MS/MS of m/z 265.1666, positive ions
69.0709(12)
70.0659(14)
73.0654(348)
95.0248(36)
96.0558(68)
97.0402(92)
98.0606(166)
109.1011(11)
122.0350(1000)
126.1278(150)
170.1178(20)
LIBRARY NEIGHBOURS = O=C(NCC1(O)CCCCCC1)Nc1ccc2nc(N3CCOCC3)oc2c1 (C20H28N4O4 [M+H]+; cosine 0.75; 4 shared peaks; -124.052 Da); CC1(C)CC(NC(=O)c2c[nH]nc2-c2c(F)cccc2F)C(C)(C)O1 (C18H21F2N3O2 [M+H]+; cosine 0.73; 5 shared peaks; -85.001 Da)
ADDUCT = [M+H]+
FORMULA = C13H20N4O2
GROUPS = urea; morpholine; pyrimidine
SMILES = CC1(C)CN(C(=O)Nc2ccncn2)CC(C)(C)O1
INSTRUMENT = Bruker timsTOF Pro 2
COLLISION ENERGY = 40 eV
CCS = 169.3
